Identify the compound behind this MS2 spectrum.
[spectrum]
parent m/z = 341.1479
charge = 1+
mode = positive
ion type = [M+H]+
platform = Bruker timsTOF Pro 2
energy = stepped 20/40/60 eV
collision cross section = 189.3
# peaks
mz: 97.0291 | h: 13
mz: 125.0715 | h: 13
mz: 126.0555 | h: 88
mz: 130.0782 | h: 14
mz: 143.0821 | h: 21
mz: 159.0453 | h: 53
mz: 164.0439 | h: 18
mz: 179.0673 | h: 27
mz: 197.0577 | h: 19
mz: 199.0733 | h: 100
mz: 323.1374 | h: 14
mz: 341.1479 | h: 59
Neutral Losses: H2O (water) to 323.1374
Formula: C17H19F3N2O2
Smiles: CNC(=O)C1(C(=O)NC2CC(c3ccc(C(F)(F)F)cc3)C2)CC1
